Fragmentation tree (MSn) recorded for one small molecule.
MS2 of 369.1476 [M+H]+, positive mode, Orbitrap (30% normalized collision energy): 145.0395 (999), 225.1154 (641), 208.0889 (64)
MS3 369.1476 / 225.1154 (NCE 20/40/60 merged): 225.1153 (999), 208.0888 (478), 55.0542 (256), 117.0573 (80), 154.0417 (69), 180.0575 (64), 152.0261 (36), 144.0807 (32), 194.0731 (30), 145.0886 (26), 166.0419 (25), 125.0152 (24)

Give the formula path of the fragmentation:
C20H22ClN4O+, minus C8H4N2O gives C12H18ClN2+
formula: C20H21ClN4O
smiles: N1(c2cc(Cl)ccc2C)CCC(CNC(=O)c2c[nH]c3ncccc23)C1
